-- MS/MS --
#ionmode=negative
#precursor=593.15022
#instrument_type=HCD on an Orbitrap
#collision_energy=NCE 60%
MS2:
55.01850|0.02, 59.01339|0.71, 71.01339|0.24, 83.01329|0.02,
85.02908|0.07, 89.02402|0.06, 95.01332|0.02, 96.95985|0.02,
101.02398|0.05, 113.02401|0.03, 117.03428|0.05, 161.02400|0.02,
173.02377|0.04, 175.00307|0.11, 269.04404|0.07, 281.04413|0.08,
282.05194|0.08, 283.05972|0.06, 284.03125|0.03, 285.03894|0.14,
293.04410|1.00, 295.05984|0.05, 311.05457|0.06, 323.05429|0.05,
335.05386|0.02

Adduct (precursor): [M-H]-
Theoretical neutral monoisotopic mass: 594.1585
Which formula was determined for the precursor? C27H29O15-
The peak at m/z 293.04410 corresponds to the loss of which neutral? C10H20O10
Which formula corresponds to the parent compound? C27H30O15
How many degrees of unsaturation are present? 13
Biosynthetic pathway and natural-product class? Shikimates and Phenylpropanoids / Flavonoids / Flavones
Deduced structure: O=c1cc(-c2ccc(O)cc2)oc2c(C3OC(CO)C(O)C(O)C3OC3OC(CO)C(O)C(O)C3O)c(O)cc(O)c12
Anyone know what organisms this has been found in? Cannabis sativa, Trollius ledebouri, Adonis aleppica
